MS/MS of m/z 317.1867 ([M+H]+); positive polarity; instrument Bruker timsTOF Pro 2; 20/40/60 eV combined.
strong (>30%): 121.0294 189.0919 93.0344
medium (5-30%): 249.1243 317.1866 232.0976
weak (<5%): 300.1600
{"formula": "C18H24N2O3", "smiles": "CC(C)=CCOc1cccc(C(=O)N2CC(C)C(C(N)=O)C2)c1"}
